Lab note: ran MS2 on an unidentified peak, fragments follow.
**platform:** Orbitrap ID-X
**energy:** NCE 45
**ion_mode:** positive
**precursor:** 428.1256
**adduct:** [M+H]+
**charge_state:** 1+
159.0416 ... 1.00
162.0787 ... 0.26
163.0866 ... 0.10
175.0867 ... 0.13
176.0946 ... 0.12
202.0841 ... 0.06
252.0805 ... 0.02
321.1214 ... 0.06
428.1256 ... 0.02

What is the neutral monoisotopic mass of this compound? 427.1177. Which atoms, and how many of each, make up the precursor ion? C19H21F3N3O3S+. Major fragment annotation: 175.0867 C10H11N2O+; 162.0787 C9H10N2O+; 159.0416 C8H6F3+. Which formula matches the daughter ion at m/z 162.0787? C9H10N2O+. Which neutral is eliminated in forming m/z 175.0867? C9H10F3NO2S. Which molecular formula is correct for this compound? C19H20F3N3O3S. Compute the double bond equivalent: 10. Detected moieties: sulfonamide, benzene ring, furan, pyrazole, trifluoromethyl. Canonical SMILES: Cc1nn(CCNS(=O)(=O)Cc2ccc(C(F)(F)F)cc2)c(C)c1-c1ccco1.
